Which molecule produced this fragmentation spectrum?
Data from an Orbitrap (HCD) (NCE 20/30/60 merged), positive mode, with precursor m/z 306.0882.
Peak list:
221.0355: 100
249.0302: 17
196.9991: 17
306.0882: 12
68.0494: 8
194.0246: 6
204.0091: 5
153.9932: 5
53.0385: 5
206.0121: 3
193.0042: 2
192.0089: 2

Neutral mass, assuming [M+H]+: 306.0882 - 1.0073 = 305.0809 Da.
Formula: C12H14F3N3OS, -0.1 ppm, RDBE 6 (one of 26 candidates at 5 ppm).
So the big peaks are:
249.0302 C9H8F3N2OS+, loss of C3H7N
221.0355 C8H8F3N2S+, loss of C4H7NO
204.0091 C8H5F3NS+, loss of C4H10N2O
194.0246 C7H7F3NS+, loss of C5H8N2O
153.9932 C4H3F3NS+, loss of C8H12N2O
68.0494 C4H6N+, loss of C8H9F3N2OS
53.0385 C4H5+, loss of C8H10F3N3OS
Fragments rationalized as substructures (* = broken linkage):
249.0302 *C(=O)C1CCCN1c1ncc(C(F)(F)F)s1
221.0355 *C1CCCN1c1ncc(C(F)(F)F)s1
153.9932 *c1ncc(C(F)(F)F)s1
68.0494 *C1CCCN1*
Match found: C12H14F3N3OS / O=C(NC1CC1)C1CCCN1c1ncc(C(F)(F)F)s1
